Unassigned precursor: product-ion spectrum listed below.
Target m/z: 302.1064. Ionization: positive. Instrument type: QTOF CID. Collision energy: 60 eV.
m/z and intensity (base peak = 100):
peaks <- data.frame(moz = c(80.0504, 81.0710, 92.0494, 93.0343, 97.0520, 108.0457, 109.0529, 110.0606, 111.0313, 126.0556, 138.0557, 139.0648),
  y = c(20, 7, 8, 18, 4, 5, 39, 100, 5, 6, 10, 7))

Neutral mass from [M+H]+: 302.1064 - 1.0073 = 301.0991 Da.
Entry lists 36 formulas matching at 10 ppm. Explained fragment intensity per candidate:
C11H13F2N5O3 +1.6 ppm, 100%
C14H15N5OS -2.0 ppm, 100%
C13H19NO5S +2.4 ppm, 100%
The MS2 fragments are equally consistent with C13H19NO5S and with C11H13F2N5O3; C13H19NO5S is the formula (+2.4 ppm, RDBE 5).
With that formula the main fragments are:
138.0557 C7H8NO2+, loss of C6H12O3S
110.0606 C6H8NO+, loss of C7H12O4S
109.0529 C6H7NO+, loss of C7H13O4S
93.0343 C6H5O+, loss of C7H15NO4S
92.0494 C6H6N+, loss of C7H14O5S
81.0710 C6H9+, loss of C7H11NO5S
80.0504 C5H6N+, loss of C8H14O5S
Bond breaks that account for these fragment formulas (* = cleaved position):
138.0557 *Nc1cc(O)cc(OC)c1
110.0606 *Nc1cc(*)cc(O)c1
109.0529 *Nc1cc(*)cc(O)c1
93.0343 *c1cc(*)cc(O)c1
The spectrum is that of N-(3-hydroxy-5-methoxyphenyl)-1-(oxan-2-yl)methanesulfonamide, C13H19NO5S, SMILES COc1cc(O)cc(NS(=O)(=O)CC2CCCCO2)c1.
